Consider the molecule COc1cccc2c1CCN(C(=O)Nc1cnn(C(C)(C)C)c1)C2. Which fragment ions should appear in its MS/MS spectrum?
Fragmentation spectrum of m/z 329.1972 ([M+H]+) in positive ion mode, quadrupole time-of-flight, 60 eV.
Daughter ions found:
- Strong: 105.0706 110.0354 135.0810 175.0635
- Medium: 91.0548 115.0545 146.0607 147.0683
